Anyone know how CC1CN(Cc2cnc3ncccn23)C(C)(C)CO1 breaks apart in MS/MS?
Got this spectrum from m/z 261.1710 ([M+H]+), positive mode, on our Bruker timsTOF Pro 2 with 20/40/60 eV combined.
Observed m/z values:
261.172,100.0 [C14H21N4O+]
142.123,56.9 [C8H16NO+]
120.056,44.8 [C6H6N3+]
70.065,10.7 [C4H8N+]
134.072,10.0 [C7H8N3+]
132.056,6.1 [C7H6N3+]
79.029,4.9
72.081,4.3 [C4H10N+]
189.115,2.5 [C10H13N4+]
106.040,2.3
Ion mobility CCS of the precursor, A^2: 160.6
